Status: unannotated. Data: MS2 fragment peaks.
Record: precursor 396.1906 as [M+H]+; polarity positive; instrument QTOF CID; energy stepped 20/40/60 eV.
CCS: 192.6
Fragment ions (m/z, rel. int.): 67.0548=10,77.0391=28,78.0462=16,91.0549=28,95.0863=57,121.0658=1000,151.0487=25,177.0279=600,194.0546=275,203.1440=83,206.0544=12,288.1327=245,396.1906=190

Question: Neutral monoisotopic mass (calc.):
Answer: 395.1821
Question: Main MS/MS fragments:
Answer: 288.1327 C13H17F3N3O+, 194.0546 C6H7F3N3O+, 177.0279 C6H4F3N2O+, 95.0863 C7H11+
Question: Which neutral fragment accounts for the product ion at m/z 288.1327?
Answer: C7H8O
Question: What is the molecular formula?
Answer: C20H24F3N3O2
Question: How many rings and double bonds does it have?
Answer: 9
Question: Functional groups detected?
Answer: amide; methoxy; benzene ring; pyrazole; trifluoromethyl
Question: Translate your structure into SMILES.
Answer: COc1ccc(C2(CNC(=O)c3cnn(CC(F)(F)F)c3)CCCCC2)cc1
